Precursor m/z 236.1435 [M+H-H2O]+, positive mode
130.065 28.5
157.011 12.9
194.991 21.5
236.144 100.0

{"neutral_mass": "253.1467", "formula": "C17H19NO", "smiles": "CC1C(O)CN1C(c1ccccc1)c1ccccc1", "instrument": "Orbitrap ID-X", "collision_energy": "NCE 20/45/60 merged"}
